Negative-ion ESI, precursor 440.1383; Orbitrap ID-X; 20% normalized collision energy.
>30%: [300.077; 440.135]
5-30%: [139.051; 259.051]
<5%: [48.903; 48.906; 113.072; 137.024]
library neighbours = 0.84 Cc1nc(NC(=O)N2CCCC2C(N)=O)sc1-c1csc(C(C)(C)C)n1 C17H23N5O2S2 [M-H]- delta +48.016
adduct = [M-H]-
formula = C19H22F3N5O2S
fragments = 139.051 C6H7N2O2-
smiles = Cc1nc(NC(=O)N2CCCC2C(N)=O)sc1-c1ccnc(C(C)(C)C(F)(F)F)c1
name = alpelisib
